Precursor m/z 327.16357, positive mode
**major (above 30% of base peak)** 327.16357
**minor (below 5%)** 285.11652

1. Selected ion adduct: [M+H]+
2. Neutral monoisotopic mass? 326.1565
3. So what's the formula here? C18H22N4S
4. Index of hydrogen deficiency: 10
5. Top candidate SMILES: CCCN(CCC)c1nc(SC)nc(-c2ccccc2)c1C#N
6. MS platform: Orbitrap ID-X
7. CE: NCE 20%
